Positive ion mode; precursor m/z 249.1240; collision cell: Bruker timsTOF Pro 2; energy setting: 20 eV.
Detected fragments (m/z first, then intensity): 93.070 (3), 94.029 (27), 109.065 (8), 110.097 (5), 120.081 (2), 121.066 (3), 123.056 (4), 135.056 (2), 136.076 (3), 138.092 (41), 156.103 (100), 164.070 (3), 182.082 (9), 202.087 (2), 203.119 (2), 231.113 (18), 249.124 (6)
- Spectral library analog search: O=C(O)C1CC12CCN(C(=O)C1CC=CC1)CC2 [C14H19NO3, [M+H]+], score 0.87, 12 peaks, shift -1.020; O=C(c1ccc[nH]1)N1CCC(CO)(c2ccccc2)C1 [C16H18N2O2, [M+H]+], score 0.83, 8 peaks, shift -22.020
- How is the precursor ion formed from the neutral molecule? [M+H]+
- Which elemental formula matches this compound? C13H16N2O3
- Precursor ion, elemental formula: C13H17N2O3+
- Peak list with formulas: 231.113 C13H15N2O2+; 182.082 C9H12NO3+; 156.103 C8H14NO2+; 138.092 C8H12NO+; 123.056 C6H7N2O+; 110.097 C7H12N+; 109.065 C7H9O+; 94.029 C5H4NO+
- What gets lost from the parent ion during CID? H2O (water) to 231.113
- Structure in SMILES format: O=C(O)C1CC12CCN(C(=O)c1ccc[nH]1)CC2
